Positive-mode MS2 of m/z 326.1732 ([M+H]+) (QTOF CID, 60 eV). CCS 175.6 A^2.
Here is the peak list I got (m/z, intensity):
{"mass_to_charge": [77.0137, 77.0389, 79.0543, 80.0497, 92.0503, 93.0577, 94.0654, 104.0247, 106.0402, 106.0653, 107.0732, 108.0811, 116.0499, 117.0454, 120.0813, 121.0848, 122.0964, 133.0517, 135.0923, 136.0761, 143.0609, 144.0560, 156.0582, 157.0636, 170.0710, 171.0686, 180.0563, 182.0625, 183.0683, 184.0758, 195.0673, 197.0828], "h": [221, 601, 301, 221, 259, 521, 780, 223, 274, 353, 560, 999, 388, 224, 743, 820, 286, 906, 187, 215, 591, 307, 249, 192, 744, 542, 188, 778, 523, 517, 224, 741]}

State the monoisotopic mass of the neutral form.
325.1651
Determine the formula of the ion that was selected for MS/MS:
C16H20N7O+
Formula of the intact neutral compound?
C16H19N7O
Tentative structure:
Cc1noc(C23CCN(C)CC2CN(c2ncncc2C#N)C3)n1
